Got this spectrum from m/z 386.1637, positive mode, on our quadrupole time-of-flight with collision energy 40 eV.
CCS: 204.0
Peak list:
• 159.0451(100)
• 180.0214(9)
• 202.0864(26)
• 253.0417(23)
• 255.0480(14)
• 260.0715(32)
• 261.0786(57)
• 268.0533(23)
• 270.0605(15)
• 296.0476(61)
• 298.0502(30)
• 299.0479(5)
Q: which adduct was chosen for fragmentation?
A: [M+H]+
Q: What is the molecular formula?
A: C21H24ClN3O2
Q: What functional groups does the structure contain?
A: amide; tertiary amine; benzene ring; furan; aryl chloride
Q: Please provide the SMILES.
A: CN(C)Cc1ccc(NC(=O)c2oc3ccccc3c2CN(C)C)cc1Cl
